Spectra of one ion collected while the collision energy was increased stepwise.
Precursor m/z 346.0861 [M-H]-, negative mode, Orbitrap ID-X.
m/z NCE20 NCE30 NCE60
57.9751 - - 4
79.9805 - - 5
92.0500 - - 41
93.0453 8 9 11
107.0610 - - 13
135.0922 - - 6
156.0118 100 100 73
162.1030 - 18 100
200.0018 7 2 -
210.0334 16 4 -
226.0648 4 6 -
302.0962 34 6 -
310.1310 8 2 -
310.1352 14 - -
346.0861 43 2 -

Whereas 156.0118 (C6H6NO2S-) is the most intense fragment under gentle conditions, 162.1030 (C9H12N3-) prevails under harsh ones.
- Major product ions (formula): 302.0962 C15H16N3O2S-; 210.0334 C8H8N3O2S-; 162.1030 C9H12N3-; 156.0118 C6H6NO2S-; 107.0610 C6H7N2-; 93.0453 C5H5N2-; 92.0500 C6H6N-
- MolecularFormula: C16H17N3O4S
- SMILES: Cc1ncc2c(n1)CCC(NS(=O)(=O)c1cccc(C(=O)O)c1)C2
